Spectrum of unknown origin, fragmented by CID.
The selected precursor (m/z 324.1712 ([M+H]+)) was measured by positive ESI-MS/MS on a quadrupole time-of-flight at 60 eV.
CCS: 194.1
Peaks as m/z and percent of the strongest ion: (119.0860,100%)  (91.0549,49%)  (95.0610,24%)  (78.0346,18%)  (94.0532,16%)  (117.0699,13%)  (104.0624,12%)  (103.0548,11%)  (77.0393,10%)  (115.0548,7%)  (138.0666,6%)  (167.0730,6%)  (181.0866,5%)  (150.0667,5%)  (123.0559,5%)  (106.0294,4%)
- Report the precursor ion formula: C19H22N3O2+
- Annotation, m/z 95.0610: C5H7N2+
- Marker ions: 91.0549 = benzyl/tropylium, 77.0393 = phenyl
- What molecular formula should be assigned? C19H21N3O2
- Calculate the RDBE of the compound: 11
- SMILES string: Cc1cc(C)cc(CNC(=O)c2ccnc(NC(=O)C3CC3)c2)c1
